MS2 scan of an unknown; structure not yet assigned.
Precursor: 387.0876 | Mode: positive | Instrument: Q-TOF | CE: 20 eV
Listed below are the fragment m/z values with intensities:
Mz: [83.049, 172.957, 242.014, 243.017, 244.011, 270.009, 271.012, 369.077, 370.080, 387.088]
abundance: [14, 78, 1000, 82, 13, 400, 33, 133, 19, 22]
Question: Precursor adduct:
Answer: [M+H]+
Question: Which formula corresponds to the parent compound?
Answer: C17H20Cl2N2O4
Question: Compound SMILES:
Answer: O=C(O)C(CC)CNC(=O)C1CCCN1C(=O)c1cc(Cl)cc(Cl)c1
